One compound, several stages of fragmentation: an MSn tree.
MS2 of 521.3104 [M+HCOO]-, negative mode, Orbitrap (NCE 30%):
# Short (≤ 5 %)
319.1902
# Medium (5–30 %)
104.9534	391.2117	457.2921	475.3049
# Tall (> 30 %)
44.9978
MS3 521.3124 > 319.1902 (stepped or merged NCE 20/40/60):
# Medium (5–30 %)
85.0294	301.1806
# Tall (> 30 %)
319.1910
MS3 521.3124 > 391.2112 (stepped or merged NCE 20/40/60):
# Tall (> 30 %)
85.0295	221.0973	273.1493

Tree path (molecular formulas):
C29H45O8- -(C10H18O4)-> C19H27O4-
C29H45O8- -(C7H14O2)-> C22H31O6-
1. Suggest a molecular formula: C28H44O6
2. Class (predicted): Steroids and steroid derivatives / Bile acids, alcohols and derivatives
3. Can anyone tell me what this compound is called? Ergosta-7,24(28)-dien-6-one, 2,3,14,20,22-pentahydroxy-, (2beta,3beta,5beta,22R)-
4. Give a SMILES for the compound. C1CC(C(C)(O)C(O)CC(=C)C(C)C)C2(C)CCC3C(=CC(=O)C4CC(O)C(O)CC43C)C12O
5. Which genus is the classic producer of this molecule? Polyporus
